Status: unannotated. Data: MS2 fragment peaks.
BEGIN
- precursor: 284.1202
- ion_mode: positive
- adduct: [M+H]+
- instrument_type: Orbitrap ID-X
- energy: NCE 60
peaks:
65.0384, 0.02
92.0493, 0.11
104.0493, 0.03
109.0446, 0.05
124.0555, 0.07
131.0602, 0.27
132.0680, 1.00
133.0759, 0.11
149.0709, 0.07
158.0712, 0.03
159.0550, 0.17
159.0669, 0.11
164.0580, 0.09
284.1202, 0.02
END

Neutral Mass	283.1121
Precursor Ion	C16H15FN3O+
Fragments	159.0550 C9H7N2O+, 132.0680 C8H8N2+, 131.0602 C8H7N2+
Diagnostic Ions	109.0446 = fluorobenzyl
Formula	C16H14FN3O
Rdbe	11
Groups	amide; benzene ring; imidazole; aryl fluoride
Smiles	Cc1ccc(F)cc1NC(=O)c1ccc2c(c1)ncn2C
